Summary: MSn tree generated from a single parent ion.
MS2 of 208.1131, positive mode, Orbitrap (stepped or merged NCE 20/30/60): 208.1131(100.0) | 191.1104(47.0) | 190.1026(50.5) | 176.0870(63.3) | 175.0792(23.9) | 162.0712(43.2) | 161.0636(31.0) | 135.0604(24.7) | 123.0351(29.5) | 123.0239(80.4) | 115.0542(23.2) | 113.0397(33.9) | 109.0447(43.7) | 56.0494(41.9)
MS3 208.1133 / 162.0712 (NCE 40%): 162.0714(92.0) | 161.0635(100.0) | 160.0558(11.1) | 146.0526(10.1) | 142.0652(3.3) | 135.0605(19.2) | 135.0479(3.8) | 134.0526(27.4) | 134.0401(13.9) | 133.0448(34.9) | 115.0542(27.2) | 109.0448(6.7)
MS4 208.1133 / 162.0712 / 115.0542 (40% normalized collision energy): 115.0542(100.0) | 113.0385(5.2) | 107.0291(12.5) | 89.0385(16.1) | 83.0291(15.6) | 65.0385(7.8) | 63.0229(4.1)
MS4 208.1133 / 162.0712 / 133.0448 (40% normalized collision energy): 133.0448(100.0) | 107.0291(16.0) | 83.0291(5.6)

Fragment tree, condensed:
C12H15FNO+, minus C2H6O gives C10H9FN+, minus CH2FN gives C9H7+
C12H15FNO+, minus C2H6O gives C10H9FN+, minus CH3N gives C9H6F+
1. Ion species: [M+H]+
2. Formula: C12H14FNO
3. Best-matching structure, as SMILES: CCC(=NO)C(C)=Cc1ccc(F)cc1
